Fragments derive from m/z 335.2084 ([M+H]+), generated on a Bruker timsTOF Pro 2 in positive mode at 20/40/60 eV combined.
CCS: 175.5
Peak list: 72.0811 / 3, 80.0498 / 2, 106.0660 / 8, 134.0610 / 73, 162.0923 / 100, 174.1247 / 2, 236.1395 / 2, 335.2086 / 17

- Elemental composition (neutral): C17H26N4O3
- Functional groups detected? amide; primary amine; pyridine
- Which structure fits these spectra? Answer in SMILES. CC(C)C(N)C(=O)NCC(=O)NC1CCCOC1c1ccncc1
